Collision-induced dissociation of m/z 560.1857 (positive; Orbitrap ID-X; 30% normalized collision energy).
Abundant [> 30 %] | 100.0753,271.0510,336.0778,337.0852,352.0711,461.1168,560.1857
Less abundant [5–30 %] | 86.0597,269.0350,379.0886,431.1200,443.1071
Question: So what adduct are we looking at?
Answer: [M+H]+
Question: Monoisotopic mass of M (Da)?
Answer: 559.1786
Question: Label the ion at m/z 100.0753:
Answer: C5H10NO+
Question: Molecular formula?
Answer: C30H27ClFN5O3
Question: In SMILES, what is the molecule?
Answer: C(C)#CC(=NOCC1COCCN1)c1ccc2ncnc(Nc3ccc(OCc4cccc(F)c4)c(Cl)c3)c2c1
Question: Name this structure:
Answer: Epertinib
